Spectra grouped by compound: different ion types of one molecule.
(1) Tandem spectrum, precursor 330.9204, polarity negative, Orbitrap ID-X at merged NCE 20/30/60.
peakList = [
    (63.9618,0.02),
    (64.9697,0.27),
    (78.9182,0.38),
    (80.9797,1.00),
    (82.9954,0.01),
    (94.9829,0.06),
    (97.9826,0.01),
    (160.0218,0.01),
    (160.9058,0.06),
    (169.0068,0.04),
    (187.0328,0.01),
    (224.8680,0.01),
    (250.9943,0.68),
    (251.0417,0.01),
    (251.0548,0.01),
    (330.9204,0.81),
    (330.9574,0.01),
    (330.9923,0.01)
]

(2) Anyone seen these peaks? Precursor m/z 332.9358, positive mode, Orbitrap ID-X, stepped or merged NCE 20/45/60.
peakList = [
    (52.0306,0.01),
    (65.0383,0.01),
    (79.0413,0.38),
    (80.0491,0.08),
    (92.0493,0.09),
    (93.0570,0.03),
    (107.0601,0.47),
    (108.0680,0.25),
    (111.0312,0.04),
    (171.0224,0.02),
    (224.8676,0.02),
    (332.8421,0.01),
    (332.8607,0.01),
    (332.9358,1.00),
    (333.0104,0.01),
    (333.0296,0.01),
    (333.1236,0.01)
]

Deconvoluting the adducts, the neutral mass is 331.9277 from 330.9204 as [M-H]-; 331.9285 from 332.9358 as [M+H]+.
Write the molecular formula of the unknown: C10H9BrN2O2S2. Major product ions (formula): from the [M-H]- precursor, 250.9943 C10H7N2O2S2-; 160.9058 C4H2BrS-; 80.9797 C4HS-; 78.9182 Br-; 64.9697 HO2S-. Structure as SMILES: O=S(=O)(NCc1cccnc1)c1ccc(Br)s1. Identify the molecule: 5-bromo-N-(3-pyridinylmethyl)-2-thiophenesulfonamide.
